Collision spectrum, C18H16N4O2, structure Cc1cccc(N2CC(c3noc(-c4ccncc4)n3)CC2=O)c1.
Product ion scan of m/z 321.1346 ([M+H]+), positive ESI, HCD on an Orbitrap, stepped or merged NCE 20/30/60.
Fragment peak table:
**major, above 30% of base peak** 148.050; 321.135
**moderate, 5-30%** 78.034; 79.041; 106.028; 174.091; 261.114; 279.124
**minor, below 5%** 80.049; 105.044; 107.036; 118.065; 120.055; 123.055; 131.073; 142.052; 146.096; 163.039; 199.087; 215.105
